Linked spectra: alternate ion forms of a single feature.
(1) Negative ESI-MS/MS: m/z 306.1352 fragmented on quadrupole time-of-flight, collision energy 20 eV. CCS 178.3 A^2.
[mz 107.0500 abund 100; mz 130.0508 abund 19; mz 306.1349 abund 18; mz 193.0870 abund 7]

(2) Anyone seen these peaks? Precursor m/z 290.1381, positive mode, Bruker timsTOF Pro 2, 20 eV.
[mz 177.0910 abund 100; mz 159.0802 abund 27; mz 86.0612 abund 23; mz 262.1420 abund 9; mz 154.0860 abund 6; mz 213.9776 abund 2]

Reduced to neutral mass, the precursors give 307.1425 from 306.1352 as [M-H]-; 307.1414 from 290.1381 as [M+H-H2O]+.
Which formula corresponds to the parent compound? C16H21NO5
What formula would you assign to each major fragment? from the [M-H]- precursor, 130.0508 C5H8NO3-; 107.0500 C7H7O-
Top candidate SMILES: Cc1ccccc1OCCCC(=O)N1CCOCC1C(=O)O
